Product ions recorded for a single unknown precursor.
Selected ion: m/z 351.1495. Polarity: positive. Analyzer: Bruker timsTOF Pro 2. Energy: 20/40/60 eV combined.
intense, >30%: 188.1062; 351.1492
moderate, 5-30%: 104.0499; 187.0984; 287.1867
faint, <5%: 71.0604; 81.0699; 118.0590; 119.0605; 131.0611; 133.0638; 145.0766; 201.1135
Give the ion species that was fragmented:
[M+H]+
Formula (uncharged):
C16H22N4O3S
Output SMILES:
CCc1n[nH]c(-c2ccccc2NS(=O)(=O)CC2CCCCO2)n1
